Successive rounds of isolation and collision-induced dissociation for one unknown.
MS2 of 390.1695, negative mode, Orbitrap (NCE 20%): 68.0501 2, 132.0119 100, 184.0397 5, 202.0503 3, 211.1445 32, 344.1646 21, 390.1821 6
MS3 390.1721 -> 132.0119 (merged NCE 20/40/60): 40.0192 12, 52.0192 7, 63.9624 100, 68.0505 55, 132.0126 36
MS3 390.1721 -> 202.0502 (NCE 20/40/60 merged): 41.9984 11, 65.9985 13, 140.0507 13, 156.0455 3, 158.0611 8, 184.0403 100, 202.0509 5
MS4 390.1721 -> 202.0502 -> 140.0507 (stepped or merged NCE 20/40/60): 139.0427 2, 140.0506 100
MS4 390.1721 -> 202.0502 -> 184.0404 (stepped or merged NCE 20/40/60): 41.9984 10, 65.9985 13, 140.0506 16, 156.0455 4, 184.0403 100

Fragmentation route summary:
C16H28N3O6S- -(C12H22N2O4)-> C4H6NO2S-
ADDUCT	[M+HCOO]-
FORMULA	C15H27N3O4S
SMILES	CC(C)N1C(=O)CN(C(=O)CC2(C)CCS(=O)(=O)N2)CC1(C)C
